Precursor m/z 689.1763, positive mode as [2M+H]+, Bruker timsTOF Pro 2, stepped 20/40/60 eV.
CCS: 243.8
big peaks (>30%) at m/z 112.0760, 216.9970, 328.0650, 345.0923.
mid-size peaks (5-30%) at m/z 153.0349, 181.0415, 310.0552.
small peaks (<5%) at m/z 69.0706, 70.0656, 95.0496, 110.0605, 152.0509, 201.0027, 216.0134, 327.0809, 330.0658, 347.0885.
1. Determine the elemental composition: C14H17FN2O5S
2. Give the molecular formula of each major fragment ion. 328.0650 C14H15FNO5S+; 216.9970 C8H6FO4S+; 112.0760 C6H10NO+
3. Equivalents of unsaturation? 7
4. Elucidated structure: C1CC1(CNS(=O)(=O)c1cc(C)c(F)c(C(=O)O)c1)CC(N)=O
